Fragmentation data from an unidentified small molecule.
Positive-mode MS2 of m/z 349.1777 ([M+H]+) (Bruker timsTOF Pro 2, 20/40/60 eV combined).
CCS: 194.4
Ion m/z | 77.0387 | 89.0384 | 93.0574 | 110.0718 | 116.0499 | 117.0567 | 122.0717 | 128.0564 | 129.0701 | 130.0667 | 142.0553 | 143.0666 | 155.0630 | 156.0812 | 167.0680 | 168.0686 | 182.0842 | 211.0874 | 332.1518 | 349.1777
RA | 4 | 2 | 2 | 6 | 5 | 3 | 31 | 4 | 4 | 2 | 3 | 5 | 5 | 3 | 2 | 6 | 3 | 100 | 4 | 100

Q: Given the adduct [M+H]+, what is the neutral mass? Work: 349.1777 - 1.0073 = 348.1704 Da.
For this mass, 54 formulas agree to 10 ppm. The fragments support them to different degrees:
C11H22ClFN10 +0.8 ppm, 93%
C19H20N6O +1.6 ppm, 91%
C16H21FN6O2 -1.7 ppm, 93%
C17H25N4O2P -3.1 ppm, 92%
C11H24N8O3S +3.5 ppm, 82%
Parsimony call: C19H20N6O (+1.6 ppm, RDBE 13) beats C11H22ClFN10, which covers the fragments equally but needs more heteroatom kinds.
Formulas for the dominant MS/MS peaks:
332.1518 C19H18N5O+, loss of ammonia (H3N)
211.0874 C13H11N2O+, loss of C6H10N4
168.0686 C11H8N2+, loss of C8H13N4O
122.0717 C6H8N3+, loss of C13H13N3O
110.0718 C5H8N3+, loss of C14H13N3O
Candidate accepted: O=C(NCc1nnc2n1CCC2)c1cc(C2CC2)nn1-c1ccccc1, C19H20N6O.
